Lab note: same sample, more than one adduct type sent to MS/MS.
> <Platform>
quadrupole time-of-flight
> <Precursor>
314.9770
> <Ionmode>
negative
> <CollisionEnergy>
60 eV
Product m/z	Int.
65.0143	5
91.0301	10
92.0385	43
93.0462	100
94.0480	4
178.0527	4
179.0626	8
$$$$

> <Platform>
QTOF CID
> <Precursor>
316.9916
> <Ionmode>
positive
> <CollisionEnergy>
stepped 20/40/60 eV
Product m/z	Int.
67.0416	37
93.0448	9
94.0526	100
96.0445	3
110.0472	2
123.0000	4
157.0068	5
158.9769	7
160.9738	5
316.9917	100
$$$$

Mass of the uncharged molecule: 315.9843 from 314.9770 as [M-H]-, 315.9843 from 316.9916 as [M+H]+.
Q: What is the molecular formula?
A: C12H10Cl2N2O2S
Q: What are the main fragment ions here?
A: from the [M-H]- precursor, 93.0462 C5H5N2-; 92.0385 C5H4N2-; 91.0301 C5H3N2-
Q: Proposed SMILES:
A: Cc1cc(S(=O)(=O)Nc2ccncc2)c(Cl)cc1Cl
